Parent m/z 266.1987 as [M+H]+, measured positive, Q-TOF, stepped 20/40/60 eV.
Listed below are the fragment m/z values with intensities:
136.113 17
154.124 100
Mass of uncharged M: 265.1903. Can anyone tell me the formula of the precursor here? C13H24N5O+. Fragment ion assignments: 154.124 C9H16NO+, 136.113 C9H14N+. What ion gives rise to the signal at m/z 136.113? C9H14N+. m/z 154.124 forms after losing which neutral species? C4H8N4. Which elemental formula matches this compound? C13H23N5O. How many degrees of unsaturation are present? 5. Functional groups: alcohol; tertiary amine; pyrrolidine. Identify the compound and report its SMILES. C1CCC2(C1)C(O)CCN2Cc1nnnn1C(C)C. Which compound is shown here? 1-{[1-(propan-2-yl)-1H-1,2,3,4-tetrazol-5-yl]methyl}-1-azaspiro[4.4]nonan-4-ol.
